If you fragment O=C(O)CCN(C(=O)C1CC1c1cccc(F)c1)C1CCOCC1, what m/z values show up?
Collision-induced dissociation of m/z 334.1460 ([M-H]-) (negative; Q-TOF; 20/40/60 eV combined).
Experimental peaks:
'115.054' '4' <C9H7->
'133.045' '5' <C9H6F->
'135.062' '17' <C9H8F->
'161.043' '5' <C10H6FO->
'262.124' '100' <C18H16NO->
'334.146' '34' <C18H21FNO4->
CCS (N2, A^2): 193.9
